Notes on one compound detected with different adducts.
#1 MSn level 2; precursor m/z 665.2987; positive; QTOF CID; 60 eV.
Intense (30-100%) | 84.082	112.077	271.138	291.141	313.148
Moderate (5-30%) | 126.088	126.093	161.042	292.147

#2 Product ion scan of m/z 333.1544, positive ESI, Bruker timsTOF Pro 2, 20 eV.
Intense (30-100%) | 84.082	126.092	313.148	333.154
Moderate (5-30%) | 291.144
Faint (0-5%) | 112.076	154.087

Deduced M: 332.1457 from 665.2987 as [2M+H]+, 332.1471 from 333.1544 as [M+H]+.
formula	C14H19F3N4O2
fragments	from the [2M+H]+ precursor, 126.093 C7H12NO+; 112.077 C6H10NO+; 84.082 C5H10N+
smiles	n1(C)nc(C(F)(F)F)c(C)c1NC(=O)C1(C)CCN(C(C)=O)C1
